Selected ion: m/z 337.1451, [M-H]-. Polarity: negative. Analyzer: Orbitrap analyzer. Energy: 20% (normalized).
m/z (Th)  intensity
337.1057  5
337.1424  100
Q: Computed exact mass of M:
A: 338.1518
Q: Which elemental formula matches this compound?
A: C21H22O4
